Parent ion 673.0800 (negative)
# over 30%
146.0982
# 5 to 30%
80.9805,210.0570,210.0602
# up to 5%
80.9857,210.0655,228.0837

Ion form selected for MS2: [2M-H]-
What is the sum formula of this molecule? C15H15NO4S2
Compound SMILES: CC1CCN(S(=O)(=O)c2cc(C(=O)O)cs2)c2ccccc21
Instrument: Bruker timsTOF Pro 2
Collision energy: 60 eV
Collision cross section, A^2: 237.9
